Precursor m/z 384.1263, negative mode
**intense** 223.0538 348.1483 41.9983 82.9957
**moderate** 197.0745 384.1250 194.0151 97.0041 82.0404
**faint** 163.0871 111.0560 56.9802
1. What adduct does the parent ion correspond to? [M+Cl]-
2. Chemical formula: C16H23N5O2S
3. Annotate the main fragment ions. 348.1483 C16H22N5O2S-; 82.9957 C4H3S-; 82.0404 C3H4N3-; 41.9983 CNO-
4. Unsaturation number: 8
5. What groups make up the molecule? amide; urea; thiophene; pyrazole
6. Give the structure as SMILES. CCCn1nccc1NC(=O)NC(CC)C(=O)NCc1cccs1
7. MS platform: Orbitrap ID-X, MSn scans merged into one pseudo-MS2
8. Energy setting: stepped or merged NCE 15/20/40/60
